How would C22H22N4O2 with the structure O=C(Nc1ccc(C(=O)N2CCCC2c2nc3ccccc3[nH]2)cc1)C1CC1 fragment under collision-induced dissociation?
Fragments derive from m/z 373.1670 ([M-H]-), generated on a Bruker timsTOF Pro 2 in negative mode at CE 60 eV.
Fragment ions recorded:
+++ (>30%): m/z 157.0773 [C10H9N2-], 117.0461 [C7H5N2-], 186.1039 [C11H12N3-]
++ (5-30%): m/z 158.0749, 131.0617 [C8H7N2-], 156.0688 [C10H8N2-], 130.0535 [C8H6N2-], 167.0612 [C11H7N2-], 142.0409 [C8H4N3-], 169.0767 [C11H9N2-]
+ (<5%): m/z 184.0887 [C11H10N3-], 159.0681
CCS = 190.9
